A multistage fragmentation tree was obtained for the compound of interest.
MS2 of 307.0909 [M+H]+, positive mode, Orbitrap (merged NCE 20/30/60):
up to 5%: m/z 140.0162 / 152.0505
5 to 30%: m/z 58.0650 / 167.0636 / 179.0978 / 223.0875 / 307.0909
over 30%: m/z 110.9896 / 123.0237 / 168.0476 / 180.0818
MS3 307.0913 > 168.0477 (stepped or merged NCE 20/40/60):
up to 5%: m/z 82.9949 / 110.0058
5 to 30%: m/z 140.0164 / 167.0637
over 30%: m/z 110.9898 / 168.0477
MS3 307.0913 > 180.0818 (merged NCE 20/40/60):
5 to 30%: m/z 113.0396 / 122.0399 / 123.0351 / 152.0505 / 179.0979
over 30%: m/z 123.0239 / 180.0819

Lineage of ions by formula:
C15H16FN2O2S+ -(C7H6FNO)-> C8H10NOS+
C15H16FN2O2S+ -(C5H5NOS)-> C10H11FNO+
- What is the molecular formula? C15H15FN2O2S
- Structure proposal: O=C(NCCCNC(=O)c1ccccc1F)c1cccs1
